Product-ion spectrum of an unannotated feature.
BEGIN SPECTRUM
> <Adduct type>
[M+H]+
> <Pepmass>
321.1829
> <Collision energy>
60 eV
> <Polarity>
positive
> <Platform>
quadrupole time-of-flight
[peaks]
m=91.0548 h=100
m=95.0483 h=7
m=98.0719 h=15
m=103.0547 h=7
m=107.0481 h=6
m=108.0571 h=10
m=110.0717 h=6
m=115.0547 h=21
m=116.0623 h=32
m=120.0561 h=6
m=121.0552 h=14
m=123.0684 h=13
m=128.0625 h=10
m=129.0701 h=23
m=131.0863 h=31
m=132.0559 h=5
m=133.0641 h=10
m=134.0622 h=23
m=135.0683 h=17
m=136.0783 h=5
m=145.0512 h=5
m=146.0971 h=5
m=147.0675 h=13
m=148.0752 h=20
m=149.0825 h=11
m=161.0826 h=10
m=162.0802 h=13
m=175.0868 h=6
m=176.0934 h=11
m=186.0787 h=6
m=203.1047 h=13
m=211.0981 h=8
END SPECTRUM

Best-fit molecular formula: C18H20N6
In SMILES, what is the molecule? Cc1cc(N)n(-c2cc(N3CCCC3c3ccccc3)ncn2)n1
